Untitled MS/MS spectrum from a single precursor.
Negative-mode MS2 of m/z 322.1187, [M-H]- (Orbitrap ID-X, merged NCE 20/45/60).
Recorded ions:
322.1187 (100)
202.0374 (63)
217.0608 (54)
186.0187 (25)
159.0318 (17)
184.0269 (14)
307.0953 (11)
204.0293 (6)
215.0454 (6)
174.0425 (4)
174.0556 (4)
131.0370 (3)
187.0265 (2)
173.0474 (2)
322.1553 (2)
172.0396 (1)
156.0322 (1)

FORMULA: C18H17N3O3
SMILES: COc1ccc2c(=O)c(C(=O)NCCc3ccccn3)c[nH]c2c1
